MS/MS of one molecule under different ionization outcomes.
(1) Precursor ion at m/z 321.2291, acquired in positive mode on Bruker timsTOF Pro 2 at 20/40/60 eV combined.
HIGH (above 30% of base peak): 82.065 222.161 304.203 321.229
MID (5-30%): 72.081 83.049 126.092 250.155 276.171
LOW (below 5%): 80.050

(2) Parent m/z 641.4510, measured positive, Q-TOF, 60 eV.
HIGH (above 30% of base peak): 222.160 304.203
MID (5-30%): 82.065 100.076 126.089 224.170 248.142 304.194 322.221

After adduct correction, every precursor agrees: 320.2218 from 321.2291 as [M+H]+, 320.2219 from 641.4510 as [2M+H]+.
formula	C17H28N4O2
fragments	from the [M+H]+ precursor, 304.203 C17H26N3O2+; 222.161 C12H20N3O+; 126.092 C7H12NO+; 83.049 C5H7O+; 82.065 C5H8N+
smiles	CC(C)(CN)C(=O)N1CCC(Cc2nc(C3CCC3)no2)CC1
